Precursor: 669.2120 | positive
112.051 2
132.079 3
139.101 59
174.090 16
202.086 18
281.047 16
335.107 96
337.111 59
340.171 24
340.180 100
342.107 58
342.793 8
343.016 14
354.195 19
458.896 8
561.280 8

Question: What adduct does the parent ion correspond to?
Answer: [2M+H]+
Question: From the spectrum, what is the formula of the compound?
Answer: C16H19ClN4S
Question: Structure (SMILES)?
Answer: Clc1ccc(Cc2nnc(N3CCC4CCC(C3)N4)s2)cc1
Question: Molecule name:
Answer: 3-{5-[(4-chlorophenyl)methyl]-1,3,4-thiadiazol-2-yl}-3,9-diazabicyclo[4.2.1]nonane
Question: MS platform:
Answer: Bruker timsTOF Pro 2
Question: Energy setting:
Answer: 20/40/60 eV combined
Question: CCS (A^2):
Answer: 237.9
